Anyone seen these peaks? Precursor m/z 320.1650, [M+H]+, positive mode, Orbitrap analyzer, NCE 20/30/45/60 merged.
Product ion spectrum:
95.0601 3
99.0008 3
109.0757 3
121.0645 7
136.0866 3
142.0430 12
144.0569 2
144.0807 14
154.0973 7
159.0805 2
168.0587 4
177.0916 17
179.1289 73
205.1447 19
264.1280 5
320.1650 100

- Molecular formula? C14H21N7S
- Output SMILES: Cc1cc(N(C)C)nc(N2CCN(c3nnc(C)s3)CC2)n1
